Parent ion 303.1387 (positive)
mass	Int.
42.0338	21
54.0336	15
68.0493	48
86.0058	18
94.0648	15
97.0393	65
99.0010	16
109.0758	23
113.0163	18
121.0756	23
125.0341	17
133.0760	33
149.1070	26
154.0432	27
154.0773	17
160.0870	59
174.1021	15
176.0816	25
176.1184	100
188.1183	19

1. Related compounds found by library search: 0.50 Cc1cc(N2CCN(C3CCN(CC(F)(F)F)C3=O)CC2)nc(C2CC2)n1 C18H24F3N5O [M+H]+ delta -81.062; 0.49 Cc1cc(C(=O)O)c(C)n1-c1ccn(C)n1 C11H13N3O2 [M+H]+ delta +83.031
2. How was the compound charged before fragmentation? [M+H]+
3. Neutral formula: C14H18N6S
4. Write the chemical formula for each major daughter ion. 176.1184 C10H14N3+, 160.0870 C9H10N3+, 154.0432 C6H8N3S+, 133.0760 C8H9N2+, 121.0756 C7H9N2+
5. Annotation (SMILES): Cc1cc(NC2CN(c3nnc(C)s3)C2)nc(C2CC2)n1
6. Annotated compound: 2-Cyclopropyl-6-methyl-N-[1-(5-methyl-1,3,4-thiadiazol-2-yl)azetidin-3-yl]pyrimidin-4-amine
7. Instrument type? Orbitrap ID-X
8. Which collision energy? NCE 60
